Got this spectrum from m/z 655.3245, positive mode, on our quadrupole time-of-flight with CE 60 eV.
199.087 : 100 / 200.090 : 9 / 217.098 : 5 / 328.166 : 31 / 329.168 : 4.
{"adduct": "[2M+H]+", "formula": "C18H21N3O3", "groups": "carboxylic acid, amide, benzene ring, pyrazole", "smiles": "Cc1cc(C)n(-c2ccc(C(=O)NC3CCC(C(=O)O)C3)cc2)n1"}
